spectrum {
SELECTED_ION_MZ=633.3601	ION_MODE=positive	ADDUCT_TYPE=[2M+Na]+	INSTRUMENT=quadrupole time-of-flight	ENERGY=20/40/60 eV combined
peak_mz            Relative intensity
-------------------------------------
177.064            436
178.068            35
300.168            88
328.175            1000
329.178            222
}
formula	C15H23N5O2
smiles	CN(C)C(=O)Cn1cc(C(=O)N(C)C(C2CC2)C2CC2)nn1
